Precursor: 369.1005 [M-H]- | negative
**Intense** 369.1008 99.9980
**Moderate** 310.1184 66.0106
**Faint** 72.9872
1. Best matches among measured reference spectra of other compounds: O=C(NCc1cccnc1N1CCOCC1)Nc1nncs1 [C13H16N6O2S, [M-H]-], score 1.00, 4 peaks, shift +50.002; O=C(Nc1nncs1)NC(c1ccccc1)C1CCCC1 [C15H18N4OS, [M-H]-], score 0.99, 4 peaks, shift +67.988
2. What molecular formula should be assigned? C16H17F3N4OS
3. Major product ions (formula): 99.9980 C2H2N3S-
4. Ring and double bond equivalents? 9
5. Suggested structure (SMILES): C1CCC(CNC(=O)Nc2nncs2)(c2cccc(C(F)(F)F)c2)C1
6. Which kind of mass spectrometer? Bruker timsTOF Pro 2
7. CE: 20/40/60 eV combined
8. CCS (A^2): 187.7
